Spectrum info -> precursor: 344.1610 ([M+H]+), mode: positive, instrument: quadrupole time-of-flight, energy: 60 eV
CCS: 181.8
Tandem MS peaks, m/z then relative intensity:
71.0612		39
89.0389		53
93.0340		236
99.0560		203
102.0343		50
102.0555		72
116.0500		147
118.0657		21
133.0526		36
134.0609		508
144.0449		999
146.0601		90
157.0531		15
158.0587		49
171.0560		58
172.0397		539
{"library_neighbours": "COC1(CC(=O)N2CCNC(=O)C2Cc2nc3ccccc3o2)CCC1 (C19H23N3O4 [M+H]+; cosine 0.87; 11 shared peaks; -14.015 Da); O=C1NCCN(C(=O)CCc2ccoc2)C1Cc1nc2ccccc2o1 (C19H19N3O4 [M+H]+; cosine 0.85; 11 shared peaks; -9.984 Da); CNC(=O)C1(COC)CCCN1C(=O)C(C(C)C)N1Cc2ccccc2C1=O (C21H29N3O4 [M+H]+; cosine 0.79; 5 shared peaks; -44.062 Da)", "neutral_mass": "343.1532", "formula": "C18H21N3O4", "smiles": "O=C1NCCN(C(=O)COCC2CC2)C1Cc1nc2ccccc2o1"}
